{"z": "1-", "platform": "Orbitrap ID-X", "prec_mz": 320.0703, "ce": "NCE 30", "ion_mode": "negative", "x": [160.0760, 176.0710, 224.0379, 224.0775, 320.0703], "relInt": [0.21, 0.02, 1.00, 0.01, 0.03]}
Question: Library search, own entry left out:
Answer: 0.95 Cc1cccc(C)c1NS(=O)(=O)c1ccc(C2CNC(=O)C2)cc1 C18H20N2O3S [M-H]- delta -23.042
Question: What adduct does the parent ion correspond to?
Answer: [M-H]-
Question: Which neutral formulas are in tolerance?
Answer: C13H17ClFNO5 (-1.1 ppm), C14H15N3O4S (-2.3 ppm), C20H10F3N (+3.2 ppm), C10H8F5N7 (+4.5 ppm), C8H20ClN3O6S (+4.5 ppm); 35 CHNOPSFCl formulas within 5 ppm
Question: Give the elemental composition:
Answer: C14H15N3O4S
Question: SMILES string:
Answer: Cc1cc(NS(=O)(=O)c2ccc(NC(=O)C3CC3)cc2)no1
